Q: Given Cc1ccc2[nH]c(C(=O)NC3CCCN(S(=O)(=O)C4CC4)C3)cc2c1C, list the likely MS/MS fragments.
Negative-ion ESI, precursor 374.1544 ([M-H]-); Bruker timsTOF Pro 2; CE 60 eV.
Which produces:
79.9821 34 = H2NO2S-
105.0024 10 = C3H5O2S-
120.0133 44 = C3H6NO2S-
129.0589 8 = C9H7N-
142.0668 10 = C10H8N-
143.0739 14 = C10H9N-
144.0819 100 = C10H10N-
169.0773 6 = C11H9N2-
Ion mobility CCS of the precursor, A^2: 190.3
